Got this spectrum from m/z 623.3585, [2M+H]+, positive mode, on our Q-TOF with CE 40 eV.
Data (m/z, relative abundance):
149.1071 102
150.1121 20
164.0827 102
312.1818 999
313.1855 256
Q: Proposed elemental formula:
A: C17H21N5O
Q: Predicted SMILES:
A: Cn1cc(NC(=O)N2CCCC2c2cccnc2)c(C2CC2)n1
